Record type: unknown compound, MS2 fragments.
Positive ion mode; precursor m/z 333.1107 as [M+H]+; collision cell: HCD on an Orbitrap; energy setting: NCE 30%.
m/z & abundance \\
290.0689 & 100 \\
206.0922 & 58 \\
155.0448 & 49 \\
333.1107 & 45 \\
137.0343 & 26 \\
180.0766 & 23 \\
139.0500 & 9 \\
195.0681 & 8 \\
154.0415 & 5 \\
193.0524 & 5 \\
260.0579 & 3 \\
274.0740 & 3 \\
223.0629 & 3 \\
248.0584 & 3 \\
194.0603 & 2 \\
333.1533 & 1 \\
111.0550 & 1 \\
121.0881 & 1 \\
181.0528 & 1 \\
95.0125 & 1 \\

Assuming [M+H]+, subtracting the adduct gives 333.1107 - 1.0073 = 332.1034 Da for the neutral.
formula_candidates=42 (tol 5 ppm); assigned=C16H17ClN4O2; error=-1.7 ppm; rdbe=10
Fragment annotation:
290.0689 C14H13ClN3O2+, loss of C2H5N
206.0922 C10H12N3O2+, loss of C6H6ClN
195.0681 C10H12ClN2+, loss of C6H6N2O2
180.0766 C8H10N3O2+, loss of C8H8ClN
154.0415 C8H9ClN+, loss of C8H9N3O2
139.0500 C6H7N2O2+, loss of C10H11ClN2
137.0343 C6H5N2O2+, loss of C10H13ClN2
Observed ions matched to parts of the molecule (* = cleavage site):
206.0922 *CCN(CC*)C(=O)c1ccc(=O)n(C)n1
195.0681 *N1CCN(c2ccccc2Cl)CC1
139.0500 *C(=O)c1ccc(=O)n(C)n1
137.0343 *C(=O)c1ccc(=O)n(C)n1
Confirmed: Cn1nc(C(=O)N2CCN(c3ccccc3Cl)CC2)ccc1=O (C16H17ClN4O2).
